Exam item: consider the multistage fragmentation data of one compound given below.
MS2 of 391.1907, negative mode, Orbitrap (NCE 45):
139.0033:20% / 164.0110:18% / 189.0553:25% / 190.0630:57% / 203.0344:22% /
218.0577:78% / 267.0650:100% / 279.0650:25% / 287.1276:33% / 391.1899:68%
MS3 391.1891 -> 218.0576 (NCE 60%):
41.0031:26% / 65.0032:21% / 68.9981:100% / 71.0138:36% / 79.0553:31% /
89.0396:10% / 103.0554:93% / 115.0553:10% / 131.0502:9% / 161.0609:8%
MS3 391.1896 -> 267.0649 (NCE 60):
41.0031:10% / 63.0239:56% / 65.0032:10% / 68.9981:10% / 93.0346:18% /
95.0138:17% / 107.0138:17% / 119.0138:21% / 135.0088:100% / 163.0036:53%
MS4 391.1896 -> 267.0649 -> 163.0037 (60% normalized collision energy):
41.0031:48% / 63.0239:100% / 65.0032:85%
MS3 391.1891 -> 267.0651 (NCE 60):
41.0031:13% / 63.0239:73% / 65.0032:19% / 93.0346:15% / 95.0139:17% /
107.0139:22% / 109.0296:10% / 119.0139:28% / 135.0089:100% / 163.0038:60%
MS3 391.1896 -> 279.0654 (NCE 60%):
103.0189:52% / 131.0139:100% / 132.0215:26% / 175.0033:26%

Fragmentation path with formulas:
C25H27O4- -(C13H17)-> C12H10O4-
C25H27O4- -(C9H16)-> C16H11O4- -(C8H8)-> C8H3O4-
- Give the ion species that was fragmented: [M-H]-
- Elemental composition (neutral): C25H28O4
- NP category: Shikimates and Phenylpropanoids / Flavonoids / Flavanones
- What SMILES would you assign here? O1c2c(CC=C(C)CCC=C(C)C)c(O)cc(O)c2C(=O)CC1c1ccccc1
- Name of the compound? 8-[(2E)-3,7-dimethylocta-2,6-dienyl]-5,7-dihydroxy-2-phenyl-2,3-dihydrochromen-4-one
